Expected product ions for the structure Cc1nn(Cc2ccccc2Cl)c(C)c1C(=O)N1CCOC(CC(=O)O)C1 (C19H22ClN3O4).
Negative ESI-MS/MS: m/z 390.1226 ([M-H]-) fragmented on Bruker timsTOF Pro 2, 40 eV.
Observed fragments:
94.0530:2 125.0163:14 219.0689:100 263.0586:27
